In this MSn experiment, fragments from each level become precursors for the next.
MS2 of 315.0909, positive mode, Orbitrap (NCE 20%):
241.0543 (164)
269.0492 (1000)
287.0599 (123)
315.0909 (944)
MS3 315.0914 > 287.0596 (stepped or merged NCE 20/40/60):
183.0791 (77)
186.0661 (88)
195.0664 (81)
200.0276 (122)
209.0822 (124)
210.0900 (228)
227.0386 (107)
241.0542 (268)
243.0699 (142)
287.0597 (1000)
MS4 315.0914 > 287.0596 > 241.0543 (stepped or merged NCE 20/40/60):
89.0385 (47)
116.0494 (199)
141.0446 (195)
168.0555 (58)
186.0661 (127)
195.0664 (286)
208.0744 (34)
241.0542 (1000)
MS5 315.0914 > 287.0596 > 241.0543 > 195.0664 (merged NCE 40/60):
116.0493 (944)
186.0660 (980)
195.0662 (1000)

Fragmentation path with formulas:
C15H15N4O2S+ -(C2H4)-> C13H11N4O2S+ -(CH2O2)-> C12H9N4S+ -(CH2S)-> C11H7N4+
ADDUCT	[M+H]+
FORMULA	C15H14N4O2S
SMILES	CCOC(=O)CSc1ncnc2c1cnn2-c1ccccc1
NAME	ethyl 2-({1-phenyl-1H-pyrazolo[3,4-d]pyrimidin-4-yl}sulfanyl)acetate
